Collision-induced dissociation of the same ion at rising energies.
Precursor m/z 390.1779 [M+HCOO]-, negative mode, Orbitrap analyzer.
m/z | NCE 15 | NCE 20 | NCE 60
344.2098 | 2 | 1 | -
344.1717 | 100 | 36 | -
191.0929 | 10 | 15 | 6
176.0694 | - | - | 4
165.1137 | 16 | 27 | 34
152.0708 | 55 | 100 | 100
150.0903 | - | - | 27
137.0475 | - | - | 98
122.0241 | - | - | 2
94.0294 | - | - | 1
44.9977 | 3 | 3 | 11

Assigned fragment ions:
344.1717 C17H22N5O3-
Formula:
C17H23N5O3
Report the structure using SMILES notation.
COc1cc(NC(=O)Nc2c(C)nc(N(C)C)nc2C)cc(OC)c1
